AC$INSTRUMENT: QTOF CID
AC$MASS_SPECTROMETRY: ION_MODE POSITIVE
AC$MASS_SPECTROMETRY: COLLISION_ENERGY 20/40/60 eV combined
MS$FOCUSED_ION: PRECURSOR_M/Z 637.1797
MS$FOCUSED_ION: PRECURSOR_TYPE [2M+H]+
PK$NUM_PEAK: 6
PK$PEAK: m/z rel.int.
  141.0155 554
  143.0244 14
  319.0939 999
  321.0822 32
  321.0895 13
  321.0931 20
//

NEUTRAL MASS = 318.0850
FORMULA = C13H16F2N2O3S
SMILES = CS(=O)(=O)N1CCCN(C(=O)c2ccc(F)cc2F)CC1
NAME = 1-(2,4-difluorobenzoyl)-4-methanesulfonyl-1,4-diazepane
